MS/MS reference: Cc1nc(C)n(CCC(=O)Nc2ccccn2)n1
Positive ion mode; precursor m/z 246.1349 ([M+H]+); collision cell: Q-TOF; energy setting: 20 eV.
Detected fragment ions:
95.061 4 C5H7N2+
98.072 7 C4H8N3+
131.061 19 C8H7N2+
149.071 100 C8H9N2O+
152.082 4 C7H10N3O+
CCS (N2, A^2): 154.4
